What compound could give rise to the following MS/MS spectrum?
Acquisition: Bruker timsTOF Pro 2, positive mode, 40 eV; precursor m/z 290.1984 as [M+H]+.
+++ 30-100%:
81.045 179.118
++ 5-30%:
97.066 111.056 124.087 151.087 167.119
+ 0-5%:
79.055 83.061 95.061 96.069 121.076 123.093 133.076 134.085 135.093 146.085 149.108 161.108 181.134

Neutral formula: C15H23N5O
Write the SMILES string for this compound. CN(Cc1cc[nH]n1)CC1CCCOC1c1nccn1C
